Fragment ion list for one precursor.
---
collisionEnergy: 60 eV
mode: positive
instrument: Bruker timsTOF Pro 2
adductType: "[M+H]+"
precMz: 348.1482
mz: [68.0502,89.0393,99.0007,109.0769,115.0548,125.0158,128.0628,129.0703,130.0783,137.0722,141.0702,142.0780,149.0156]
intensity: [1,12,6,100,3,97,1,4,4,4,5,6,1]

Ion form [M+H]+; neutral M computed as 348.1482 - 1.0073 = 347.1409.
Mass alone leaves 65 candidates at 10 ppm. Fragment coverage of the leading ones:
C11H22ClN9S +0.5 ppm, 98%
C13H19F2N5O4 +1.2 ppm, 98%
C18H22ClN3O2 +2.5 ppm, 100%
C17H22N3O3P +3.0 ppm, 100%
Fragment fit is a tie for C18H22ClN3O2 and C17H22N3O3P. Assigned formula C18H22ClN3O2 (+2.5 ppm, RDBE 9).
Subformula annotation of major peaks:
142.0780 C11H10+, loss of C7H13ClN3O2
141.0702 C11H9+, loss of C7H14ClN3O2
130.0783 C10H10+, loss of C8H13ClN3O2
129.0703 C10H9+, loss of C8H14ClN3O2
125.0158 C7H6Cl+, loss of C11H17N3O2; chlorobenzyl
109.0769 C6H9N2+, loss of C12H14ClNO2
89.0393 C7H5+, loss of C11H18ClN3O2
The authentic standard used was N-{3-[(4-chlorophenyl)methyl]oxolan-3-yl}-2-(3,5-dimethyl-1H-pyrazol-4-yl)acetamide, C18H22ClN3O2, SMILES Cc1n[nH]c(C)c1CC(=O)NC1(Cc2ccc(Cl)cc2)CCOC1.
